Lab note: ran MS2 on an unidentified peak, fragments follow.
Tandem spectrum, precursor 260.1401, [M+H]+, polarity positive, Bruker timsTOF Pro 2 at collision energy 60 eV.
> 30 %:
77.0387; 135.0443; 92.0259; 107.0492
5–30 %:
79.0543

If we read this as [M+H]+, the neutral should be 260.1401 - 1.0073 = 259.1328 Da.
10 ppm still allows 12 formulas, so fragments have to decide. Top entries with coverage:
C7H17N9S +0.2 ppm, 100%
C11H18FN3O3 -1.5 ppm, 67%
C14H17N3O2 +2.9 ppm, 100%
C9H18ClN7 +6.2 ppm, 100%
C7H14FN9O +8.8 ppm, 100%
Fragment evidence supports C14H17N3O2 and C7H17N9S equally; accepted formula C14H17N3O2 at +2.9 ppm with RDBE 8.
MS2 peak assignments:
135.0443 C8H7O2+, loss of C6H11N3; methylenedioxybenzyl or methoxybenzoyl
107.0492 C7H7O+, loss of C7H11N3O
79.0543 C6H7+, loss of C8H11N3O2
77.0387 C6H5+, loss of C8H13N3O2; phenyl
Possible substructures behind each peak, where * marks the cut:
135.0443 *C(=O)c1ccc(OC)cc1
107.0492 *c1ccc(OC)cc1
79.0543 *c1ccc(*)cc1
77.0387 *c1ccc(*)cc1
Our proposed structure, C(=O)(NCCCn1ccnc1)c1ccc(OC)cc1, matches the formula C14H17N3O2.
